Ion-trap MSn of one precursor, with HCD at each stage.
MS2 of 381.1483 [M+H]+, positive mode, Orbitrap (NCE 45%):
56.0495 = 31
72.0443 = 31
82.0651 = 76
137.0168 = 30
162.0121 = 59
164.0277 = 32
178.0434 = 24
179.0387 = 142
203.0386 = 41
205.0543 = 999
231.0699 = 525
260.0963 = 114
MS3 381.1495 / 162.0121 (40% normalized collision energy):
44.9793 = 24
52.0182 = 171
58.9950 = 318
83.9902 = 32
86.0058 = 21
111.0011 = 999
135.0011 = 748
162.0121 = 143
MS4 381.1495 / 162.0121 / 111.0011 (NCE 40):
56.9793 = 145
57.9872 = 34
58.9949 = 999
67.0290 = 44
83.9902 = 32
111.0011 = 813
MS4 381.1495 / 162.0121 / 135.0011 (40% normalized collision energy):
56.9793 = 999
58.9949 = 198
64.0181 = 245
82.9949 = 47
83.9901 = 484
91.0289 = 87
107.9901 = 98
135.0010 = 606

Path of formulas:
C19H21N6OS+, minus C12H17N3O gives C7H4N3S+, minus C3HN gives C4H3N2S+
C19H21N6OS+, minus C12H17N3O gives C7H4N3S+, minus CHN gives C6H3N2S+
{"formula": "C19H20N6OS", "smiles": "O=C(CN1CCN(c2ccnc(-c3nccs3)n2)CC1)Nc1ccccc1"}
